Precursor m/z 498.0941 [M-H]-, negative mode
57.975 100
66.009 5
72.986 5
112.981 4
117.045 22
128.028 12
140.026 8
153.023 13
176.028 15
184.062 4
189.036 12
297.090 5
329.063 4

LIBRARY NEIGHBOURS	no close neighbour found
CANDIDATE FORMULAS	C26H17N3O8 (-0.4 ppm), C22H22ClN7OS2 (-0.4 ppm), C10H20ClF6N7O7 (-0.6 ppm), C19H23ClFN7O2S2 (-2.7 ppm); 220 CHNOPSFCl formulas within 5 ppm
FORMULA	C22H22ClN7OS2
SMILES	CCc1nnc(NC(=O)CSc2nnc(CNc3ccc(C)c(Cl)c3)n2-c2ccccc2)s1
INSTRUMENT	Orbitrap ID-X
COLLISION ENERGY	60% (normalized)
